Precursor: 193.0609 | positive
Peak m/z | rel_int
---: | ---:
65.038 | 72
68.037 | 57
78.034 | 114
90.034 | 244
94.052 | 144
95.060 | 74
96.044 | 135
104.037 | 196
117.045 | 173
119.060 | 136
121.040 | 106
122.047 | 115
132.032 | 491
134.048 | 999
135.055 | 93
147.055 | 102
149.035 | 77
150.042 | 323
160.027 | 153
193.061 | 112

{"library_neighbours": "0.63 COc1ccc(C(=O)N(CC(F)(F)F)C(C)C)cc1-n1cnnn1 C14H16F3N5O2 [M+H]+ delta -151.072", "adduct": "[M+H]+", "formula": "C9H8N2O3", "precursor_ion": "C9H9N2O3+", "fragments": "150.042 C7H6N2O2+, 134.048 C7H6N2O+, 132.032 C7H4N2O+, 117.045 C7H5N2+, 104.037 C6H4N2+", "smiles": "c1cn2ccnc2c(C(=O)O)c1OC", "name": "7-METHOXYIMIDAZO[1,2-A]PYRIDINE-8-CARBOXYLIC ACID", "instrument": "Orbitrap ID-X", "collision_energy": "60% (normalized)"}
